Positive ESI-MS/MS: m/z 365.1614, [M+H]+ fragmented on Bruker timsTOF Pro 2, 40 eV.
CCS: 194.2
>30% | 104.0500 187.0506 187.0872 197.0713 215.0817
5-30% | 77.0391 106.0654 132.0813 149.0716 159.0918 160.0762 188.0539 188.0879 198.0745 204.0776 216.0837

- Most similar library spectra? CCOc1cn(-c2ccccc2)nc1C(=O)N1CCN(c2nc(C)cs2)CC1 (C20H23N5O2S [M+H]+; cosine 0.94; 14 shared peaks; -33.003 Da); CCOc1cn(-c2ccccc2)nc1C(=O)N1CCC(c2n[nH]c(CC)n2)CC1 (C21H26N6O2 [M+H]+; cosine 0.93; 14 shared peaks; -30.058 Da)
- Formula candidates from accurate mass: C14H25ClF4N2O2 (+0.2 ppm), C20H20N4O3 (+1.6 ppm), C10H26FN4O7P (+5.0 ppm), C12H25ClN8OS (-5.3 ppm), C16H16N10O (+9.0 ppm); 83 CHNOPSFCl formulas within 10 ppm
- Deduce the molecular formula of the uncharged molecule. C20H20N4O3
- What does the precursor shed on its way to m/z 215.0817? C8H10N2O
- List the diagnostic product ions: 77.0391 = phenyl
- Connectivity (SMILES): CCOc1cn(-c2ccccc2)nc1C(=O)N1CCOc2ncc(C)cc21
